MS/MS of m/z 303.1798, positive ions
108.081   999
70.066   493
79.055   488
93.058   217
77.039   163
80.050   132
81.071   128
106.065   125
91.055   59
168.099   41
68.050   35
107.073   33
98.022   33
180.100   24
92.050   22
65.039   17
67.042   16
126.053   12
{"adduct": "[M+H]+", "formula": "C14H21F3N4", "rdbe": "5", "smiles": "N1(Cc2cn(C3CCC3)nn2)CCCCCC1C(F)(F)F", "instrument": "Bruker timsTOF Pro 2", "collision_energy": "40 eV", "ccs": "168.0"}
